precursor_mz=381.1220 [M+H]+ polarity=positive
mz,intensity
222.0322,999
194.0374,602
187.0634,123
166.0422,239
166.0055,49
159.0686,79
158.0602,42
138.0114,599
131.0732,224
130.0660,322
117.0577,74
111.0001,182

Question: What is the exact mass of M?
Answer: 380.1139
Question: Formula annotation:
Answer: C18H21ClN2O5
Question: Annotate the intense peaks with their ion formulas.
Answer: 222.0322 C11H9ClNO2+; 194.0374 C10H9ClNO+; 166.0422 C9H9ClN+; 138.0114 C7H5ClN+; 131.0732 C9H9N+; 130.0660 C9H8N+; 117.0577 C8H7N+; 111.0001 C6H4Cl+
Question: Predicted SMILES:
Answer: O=C(O)CN(C(=O)C1CCN(c2ccc(Cl)cc2)C1=O)C1CCOCC1
Question: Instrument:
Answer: Bruker timsTOF Pro 2
Question: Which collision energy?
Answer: 60 eV
Question: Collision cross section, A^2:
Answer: 191.2
